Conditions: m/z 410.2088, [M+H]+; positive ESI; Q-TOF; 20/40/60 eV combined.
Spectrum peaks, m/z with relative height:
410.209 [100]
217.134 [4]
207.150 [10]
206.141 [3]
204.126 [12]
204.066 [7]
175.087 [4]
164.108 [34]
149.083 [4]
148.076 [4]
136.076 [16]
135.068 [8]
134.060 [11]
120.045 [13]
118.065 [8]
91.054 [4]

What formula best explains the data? C23H27N3O4. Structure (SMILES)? CCOc1ccccc1N1CCN(C2CC(=O)N(c3ccccc3OC)C2=O)CC1.
